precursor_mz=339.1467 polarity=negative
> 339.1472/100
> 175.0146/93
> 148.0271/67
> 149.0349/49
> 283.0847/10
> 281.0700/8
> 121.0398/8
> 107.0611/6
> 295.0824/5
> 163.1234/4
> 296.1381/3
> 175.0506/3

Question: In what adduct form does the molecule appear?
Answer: [M-H]-
Question: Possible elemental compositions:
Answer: C18H20N4O3 (+1.3 ppm), C10H25ClN8OS (-6.1 ppm), C10H21FN6O6 (+9.7 ppm); 51 CHNOPSFCl formulas within 10 ppm
Question: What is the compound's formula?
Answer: C18H20N4O3
Question: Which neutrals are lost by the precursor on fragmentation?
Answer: C4H8 (butene) to 283.0847
Question: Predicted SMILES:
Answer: CC(C)Cn1ncc(C(=O)Nc2ccc3oc(=O)[nH]c3c2)c1C1CC1
Question: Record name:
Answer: 5-cyclopropyl-1-(2-methylpropyl)-N-(2-oxo-2,3-dihydro-1,3-benzoxazol-5-yl)-1H-pyrazole-4-carboxamide
Question: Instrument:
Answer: Bruker timsTOF Pro 2
Question: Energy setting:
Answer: 40 eV
Question: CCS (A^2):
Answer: 179.7
